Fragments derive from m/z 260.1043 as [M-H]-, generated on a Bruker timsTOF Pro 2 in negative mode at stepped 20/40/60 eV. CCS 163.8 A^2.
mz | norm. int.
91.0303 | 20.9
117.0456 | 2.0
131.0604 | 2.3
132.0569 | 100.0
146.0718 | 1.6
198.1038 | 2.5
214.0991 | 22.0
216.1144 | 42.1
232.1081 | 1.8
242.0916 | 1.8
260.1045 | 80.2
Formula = C13H15N3O3
Groups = carboxylic acid; alcohol; aniline nitrogen; nitrile; pyridine; piperidine
Smiles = OC1(C(=O)O)CCCN(c2ccc(C#N)c(C)n2)C1
